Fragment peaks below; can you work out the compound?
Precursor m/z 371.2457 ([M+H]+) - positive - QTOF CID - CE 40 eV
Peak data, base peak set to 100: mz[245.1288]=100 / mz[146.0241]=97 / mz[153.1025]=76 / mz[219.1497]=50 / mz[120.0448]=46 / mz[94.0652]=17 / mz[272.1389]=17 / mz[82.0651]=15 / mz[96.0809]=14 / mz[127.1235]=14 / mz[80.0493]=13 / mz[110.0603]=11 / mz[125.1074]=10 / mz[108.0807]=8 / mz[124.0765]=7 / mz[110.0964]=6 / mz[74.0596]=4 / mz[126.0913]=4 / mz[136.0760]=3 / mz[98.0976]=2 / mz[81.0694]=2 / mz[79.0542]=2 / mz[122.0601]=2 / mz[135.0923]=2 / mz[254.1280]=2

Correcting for [M+H]+, the parent compound comes out at 371.2457 - 1.0073 = 370.2384 Da.
There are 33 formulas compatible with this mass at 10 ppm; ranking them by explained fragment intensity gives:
C21H30N4O2 +4.2 ppm, 100%
C16H31ClN8 +6.5 ppm, 96%
C14H30N10S +2.3 ppm, 86%
C14H27FN10O +8.3 ppm, 81%
C19H35N2O3P -0.3 ppm, 62%
The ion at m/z 124.0765 discriminates the candidates: C21H30N4O2 gives C7H10NO+, while C16H31ClN8 offers no subformula.
Assigned: C21H30N4O2; ppm error +4.2; rings + double bonds 9.
Interpretation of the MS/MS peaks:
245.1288 C14H17N2O2+, loss of C7H14N2
219.1497 C13H19N2O+, loss of C8H12N2O
153.1025 C8H13N2O+, loss of C13H18N2O
146.0241 C8H4NO2+, loss of C13H27N3
120.0448 C7H6NO+, loss of C14H25N3O
The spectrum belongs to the C21H30N4O2 compound C12CNCCC1CN(C(=O)Nc1ccc(C(=O)N3CCCCC3C)cc1)C2.
